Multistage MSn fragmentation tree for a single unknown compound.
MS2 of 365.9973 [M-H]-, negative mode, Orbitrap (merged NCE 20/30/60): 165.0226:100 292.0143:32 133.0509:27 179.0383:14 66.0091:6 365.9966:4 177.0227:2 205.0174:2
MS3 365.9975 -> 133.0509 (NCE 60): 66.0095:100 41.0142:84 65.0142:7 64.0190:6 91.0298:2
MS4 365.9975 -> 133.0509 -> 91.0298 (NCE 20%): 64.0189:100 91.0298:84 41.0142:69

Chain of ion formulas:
C14H10Cl2N5OS- -(C8H5Cl2NOS)-> C6H5N4- -(CH2N2)-> C5H3N2-
Question: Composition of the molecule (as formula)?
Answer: C14H11Cl2N5OS
Question: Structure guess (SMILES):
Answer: Cc1cc(SCC(=O)Nc2c(Cl)cccc2Cl)n2cnnc2n1
